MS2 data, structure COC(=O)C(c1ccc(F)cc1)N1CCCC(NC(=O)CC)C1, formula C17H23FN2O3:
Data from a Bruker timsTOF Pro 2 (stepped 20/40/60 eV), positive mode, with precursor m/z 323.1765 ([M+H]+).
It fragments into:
strong (>30%): 323.178 [C17H24FN2O3+] 139.056 [C8H8FO+] 109.045 [C7H6F+]
medium (5-30%): 263.156 [C15H20FN2O+] 250.124 [C14H17FNO2+] 167.051 [C9H8FO2+] 140.108 [C8H14NO+] 123.025 [C7H4FO+] 95.029 [C6H4F+] 84.081 [C5H10N+]
weak (<5%): 257.129 [C15H17N2O2+] 190.103 [C12H13FN+] 111.061 [C7H8F+] 91.055 [C7H7+]
Collision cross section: 173.6
